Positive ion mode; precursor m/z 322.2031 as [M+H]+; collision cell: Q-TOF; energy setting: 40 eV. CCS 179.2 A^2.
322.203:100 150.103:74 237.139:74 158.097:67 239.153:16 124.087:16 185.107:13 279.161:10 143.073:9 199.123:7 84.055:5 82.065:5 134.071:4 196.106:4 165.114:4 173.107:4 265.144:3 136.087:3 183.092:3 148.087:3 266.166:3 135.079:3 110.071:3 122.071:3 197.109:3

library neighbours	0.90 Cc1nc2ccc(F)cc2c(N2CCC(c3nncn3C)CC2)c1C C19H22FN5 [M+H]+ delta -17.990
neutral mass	321.1953
candidate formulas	C19H23N5 (+1.5 ppm), C16H24FN5O (-2.1 ppm), C13H28ClN5O2 (+8.3 ppm), C12H28N5O3P (+8.9 ppm), C16H27N5S (-9.0 ppm); 18 CHNOPSFCl formulas within 10 ppm
formula	C19H23N5
smiles	Cc1nc2ccccc2c(N2CCC(c3nncn3C)CC2)c1C
